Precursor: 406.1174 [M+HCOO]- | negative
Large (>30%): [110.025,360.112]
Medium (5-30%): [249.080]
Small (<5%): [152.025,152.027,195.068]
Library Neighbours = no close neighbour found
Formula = C18H20ClN3O3
Neutral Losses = CH2O2 (formic acid from the adduct) to 360.112
Groups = amide, aniline nitrogen, benzene ring, piperazine, furan, aryl chloride
Smiles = O=C(NCCC(=O)N1CCN(c2ccc(Cl)cc2)CC1)c1ccoc1
Instrument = Bruker timsTOF Pro 2
Collision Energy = 20 eV
Ccs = 195.9
